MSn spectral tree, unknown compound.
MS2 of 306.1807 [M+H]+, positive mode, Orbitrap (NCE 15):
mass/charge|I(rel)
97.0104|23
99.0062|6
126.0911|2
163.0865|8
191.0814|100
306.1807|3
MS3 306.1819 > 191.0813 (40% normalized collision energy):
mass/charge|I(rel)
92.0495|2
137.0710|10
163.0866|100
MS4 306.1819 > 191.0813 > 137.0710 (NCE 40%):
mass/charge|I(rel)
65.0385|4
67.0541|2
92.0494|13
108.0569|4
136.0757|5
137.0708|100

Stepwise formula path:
C16H24N3O3+ -(C6H13NO)-> C10H11N2O2+ -(C3H2O)-> C7H9N2O+
Anyone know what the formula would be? C16H23N3O3. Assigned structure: CC(C(=O)NCC1CCOCC1)n1nc2c(cc1=O)CCC2.
